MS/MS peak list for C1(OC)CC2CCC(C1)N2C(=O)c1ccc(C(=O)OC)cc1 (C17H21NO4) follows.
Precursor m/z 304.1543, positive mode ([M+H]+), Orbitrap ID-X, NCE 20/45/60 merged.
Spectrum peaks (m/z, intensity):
'60.044': 2
'67.054': 4 <C5H7+>
'68.049': 39 <C4H6N+>
'91.054': 10 <C7H7+>
'93.070': 7 <C7H9+>
'95.049': 3 <C6H7O+>
'103.017': 2 <C7H3O+>
'108.080': 3 <C7H10N+>
'123.080': 9 <C8H11O+>
'135.044': 3 <C8H7O2+>
'140.107': 18 <C8H14NO+>
'153.054': 2
'163.039': 37 <C9H7O3+>
'180.065': 2 <C9H10NO3+>
'304.154': 100 <C17H22NO4+>
